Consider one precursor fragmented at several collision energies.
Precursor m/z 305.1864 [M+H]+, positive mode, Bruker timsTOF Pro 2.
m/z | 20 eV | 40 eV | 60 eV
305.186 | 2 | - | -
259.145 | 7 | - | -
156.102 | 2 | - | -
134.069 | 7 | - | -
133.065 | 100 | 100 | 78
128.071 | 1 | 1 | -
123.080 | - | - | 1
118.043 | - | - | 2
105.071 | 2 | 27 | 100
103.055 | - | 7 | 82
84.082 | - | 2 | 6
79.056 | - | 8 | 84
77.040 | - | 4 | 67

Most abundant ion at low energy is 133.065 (C9H9O+); at high energy it is 105.071 (C8H9+).
- Major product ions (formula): 133.065 C9H9O+, 105.071 C8H9+, 103.055 C8H7+, 79.056 C6H7+, 77.040 C6H5+
- Identify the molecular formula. C17H24N2O3
- SMILES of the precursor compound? CCOC(=O)N1CCC(NC(=O)c2ccc(CC)cc2)CC1
